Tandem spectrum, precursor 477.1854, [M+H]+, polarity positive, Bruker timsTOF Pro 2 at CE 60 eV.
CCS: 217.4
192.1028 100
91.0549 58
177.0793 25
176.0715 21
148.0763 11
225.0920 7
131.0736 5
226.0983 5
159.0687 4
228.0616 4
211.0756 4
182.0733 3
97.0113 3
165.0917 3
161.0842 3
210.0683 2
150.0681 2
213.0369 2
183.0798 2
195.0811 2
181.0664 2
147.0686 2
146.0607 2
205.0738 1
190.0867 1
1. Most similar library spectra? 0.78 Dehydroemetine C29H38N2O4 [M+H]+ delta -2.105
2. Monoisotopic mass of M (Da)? 476.1770
3. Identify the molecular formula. C27H28N2O4S
4. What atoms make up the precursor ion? C27H29N2O4S+
5. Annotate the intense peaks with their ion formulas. 192.1028 C11H14NO2+, 177.0793 C10H11NO2+, 176.0715 C10H10NO2+, 148.0763 C9H10NO+, 91.0549 C7H7+
6. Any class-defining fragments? 91.0549 = benzyl/tropylium
7. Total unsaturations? 15
8. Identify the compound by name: 1-benzyl-4-[6,7-dimethoxy-1-(thiophen-2-yl)-1,2,3,4-tetrahydroisoquinoline-2-carbonyl]pyrrolidin-2-one
9. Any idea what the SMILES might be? COc1cc2c(cc1OC)C(c1cccs1)N(C(=O)C1CC(=O)N(Cc3ccccc3)C1)CC2
